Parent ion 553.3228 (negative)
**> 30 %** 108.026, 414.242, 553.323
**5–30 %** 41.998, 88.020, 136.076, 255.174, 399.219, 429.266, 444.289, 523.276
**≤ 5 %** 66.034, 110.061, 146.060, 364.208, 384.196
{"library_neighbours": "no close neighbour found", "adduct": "[M-H]-", "formula": "C33H44F2N2O3", "diagnostic_ions": "41.998 = cyanate", "groups": "amide; ketone; nitrile", "smiles": "CC1(C)CCC2(NC(=O)C(C)(F)F)CCC3(C)C(C(=O)C=C4C5(C)C=C(C#N)C(=O)C(C)(C)C5CCC43C)C2C1", "name": "Omaveloxolone", "instrument": "Orbitrap ID-X, MSn scans merged into one pseudo-MS2", "collision_energy": "stepped or merged NCE 20/40/45/60"}
